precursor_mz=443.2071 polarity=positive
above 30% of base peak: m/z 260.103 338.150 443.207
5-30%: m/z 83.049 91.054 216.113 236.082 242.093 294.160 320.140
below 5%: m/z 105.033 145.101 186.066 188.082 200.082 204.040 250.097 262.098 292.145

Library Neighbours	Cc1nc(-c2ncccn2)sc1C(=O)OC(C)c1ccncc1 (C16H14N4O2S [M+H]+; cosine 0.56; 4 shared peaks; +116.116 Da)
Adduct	[M+H]+
Neutral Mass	442.2005
Formula	C26H26N4O3
Smiles	C12=C(C(=O)CC(C)(C)C1)C(c1ccccc1)n1ncc(C(=O)Nc3cccc(OC)c3)c1N2
Instrument	Orbitrap ID-X
Collision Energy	merged NCE 20/30/60
